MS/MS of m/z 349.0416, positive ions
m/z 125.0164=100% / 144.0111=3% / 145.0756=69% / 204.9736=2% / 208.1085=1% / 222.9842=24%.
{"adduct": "[M+H]+", "formula": "C14H12N4O3S2", "fragments": "145.0756 C9H9N2+, 125.0164 C5H5N2S+", "rdbe": "11", "groups": "amide; sulfonamide; benzene ring; pyrazole; thiazole", "smiles": "Cc1ncc(C(=O)NS(=O)(=O)c2cnn(-c3ccccc3)c2)s1", "instrument": "Orbitrap ID-X", "collision_energy": "NCE 30"}
